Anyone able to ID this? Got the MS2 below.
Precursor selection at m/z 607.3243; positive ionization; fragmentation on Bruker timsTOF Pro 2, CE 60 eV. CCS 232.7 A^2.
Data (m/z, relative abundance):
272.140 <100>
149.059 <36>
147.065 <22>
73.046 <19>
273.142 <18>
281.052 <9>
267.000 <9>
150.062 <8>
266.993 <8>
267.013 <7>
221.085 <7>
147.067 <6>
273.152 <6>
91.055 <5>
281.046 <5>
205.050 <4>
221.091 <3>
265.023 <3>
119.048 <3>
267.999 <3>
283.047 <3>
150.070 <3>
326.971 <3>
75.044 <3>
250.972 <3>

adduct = [2M+H]+
formula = C16H21N3O3
smiles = COCc1ccccc1C(=O)N1CCC2C(C1)NC(=O)N2C
